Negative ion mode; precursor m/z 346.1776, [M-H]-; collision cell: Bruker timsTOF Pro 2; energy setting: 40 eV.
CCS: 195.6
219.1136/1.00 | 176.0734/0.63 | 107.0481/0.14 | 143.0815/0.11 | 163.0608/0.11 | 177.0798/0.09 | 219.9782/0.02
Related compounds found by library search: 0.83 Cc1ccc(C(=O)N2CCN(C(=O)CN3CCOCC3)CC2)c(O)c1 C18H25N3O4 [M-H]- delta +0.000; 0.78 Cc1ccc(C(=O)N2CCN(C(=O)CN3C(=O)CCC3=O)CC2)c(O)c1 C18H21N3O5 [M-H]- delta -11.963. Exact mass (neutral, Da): 347.1845. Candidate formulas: C18H25N3O4 (+1.1 ppm), C11H22FN9O3 (+5.5 ppm), C16H22FN7O (-6.1 ppm), C10H26FN5O7 (+9.4 ppm); 34 CHNOPSFCl formulas within 10 ppm. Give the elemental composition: C18H25N3O4. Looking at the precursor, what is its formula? C18H24N3O4-. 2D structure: Cc1ccc(O)c(C(=O)N2CCN(C(=O)CN3CCOCC3)CC2)c1. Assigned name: 1-[4-(2-hydroxy-5-methylbenzoyl)piperazin-1-yl]-2-(morpholin-4-yl)ethan-1-one.
